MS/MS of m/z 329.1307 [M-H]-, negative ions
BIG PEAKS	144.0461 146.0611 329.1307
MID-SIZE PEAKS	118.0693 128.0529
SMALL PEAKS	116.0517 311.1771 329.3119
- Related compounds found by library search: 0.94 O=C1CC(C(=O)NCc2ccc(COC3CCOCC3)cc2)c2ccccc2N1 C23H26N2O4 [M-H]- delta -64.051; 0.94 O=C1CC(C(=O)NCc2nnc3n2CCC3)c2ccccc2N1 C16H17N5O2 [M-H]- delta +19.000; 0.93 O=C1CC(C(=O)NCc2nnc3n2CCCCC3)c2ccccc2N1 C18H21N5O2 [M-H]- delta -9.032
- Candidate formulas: C18H19FN2O3 (0.0 ppm), C15H23ClF4O (+1.9 ppm), C21H18N2O2 (+3.5 ppm), C13H28ClO5P (+5.1 ppm), C14H15FN8O (+8.2 ppm); 59 CHNOPSFCl formulas within 10 ppm
- What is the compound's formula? C21H18N2O2
- Number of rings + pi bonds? 14
- What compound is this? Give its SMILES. O=C1CC(C(=O)NCc2ccc3ccccc3c2)c2ccccc2N1
- Identify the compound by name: N-[(naphthalen-2-yl)methyl]-2-oxo-1,2,3,4-tetrahydroquinoline-4-carboxamide
- MS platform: Bruker timsTOF Pro 2
- Energy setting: stepped 20/40/60 eV
- Collision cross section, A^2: 191.5
